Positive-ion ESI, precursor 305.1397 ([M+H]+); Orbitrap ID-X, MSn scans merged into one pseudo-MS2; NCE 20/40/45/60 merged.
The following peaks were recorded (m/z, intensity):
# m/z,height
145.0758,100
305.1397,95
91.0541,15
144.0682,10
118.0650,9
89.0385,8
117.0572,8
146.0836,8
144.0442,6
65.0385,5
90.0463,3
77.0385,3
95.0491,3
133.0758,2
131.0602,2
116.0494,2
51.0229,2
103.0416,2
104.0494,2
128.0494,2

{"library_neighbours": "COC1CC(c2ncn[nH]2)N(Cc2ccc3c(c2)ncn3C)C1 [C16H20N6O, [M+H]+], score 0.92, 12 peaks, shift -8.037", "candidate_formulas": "C18H16N4O (0.0 ppm), C10H18ClFN8 (-0.9 ppm), C12H23F3O3S (+1.4 ppm), C18H24S2 (+1.6 ppm), C8H22FN4O5P (+4.1 ppm); 18 CHNOPSFCl formulas within 5 ppm", "formula": "C18H16N4O", "fragments": "145.0758 C9H9N2+; 144.0682 C9H8N2+; 118.0650 C8H8N+; 117.0572 C8H7N+; 91.0541 C7H7+", "rdbe": "13", "smiles": "Cn1cnc2cc(CNC(=O)c3ccc4cc[nH]c4c3)ccc21", "name": "N-[(1-METHYL-1H-1,3-BENZODIAZOL-5-YL)METHYL]-1H-INDOLE-6-CARBOXAMIDE"}
